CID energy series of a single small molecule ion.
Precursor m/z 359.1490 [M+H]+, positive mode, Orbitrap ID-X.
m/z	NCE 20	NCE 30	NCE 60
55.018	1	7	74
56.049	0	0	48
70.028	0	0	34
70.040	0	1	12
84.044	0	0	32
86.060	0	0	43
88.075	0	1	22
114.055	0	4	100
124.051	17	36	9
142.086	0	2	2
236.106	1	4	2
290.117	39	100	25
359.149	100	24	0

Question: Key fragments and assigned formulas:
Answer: 290.117 C11H20N3O4S+; 124.051 C5H6N3O+; 88.075 C4H10NO+; 86.060 C4H8NO+; 84.044 C4H6NO+; 70.040 C2H4N3+; 70.028 C3H4NO+; 56.049 C3H6N+
Question: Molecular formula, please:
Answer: C13H22N6O4S
Question: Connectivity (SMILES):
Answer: O=C(CCn1cncn1)N1CCN(S(=O)(=O)N2CCOCC2)CC1
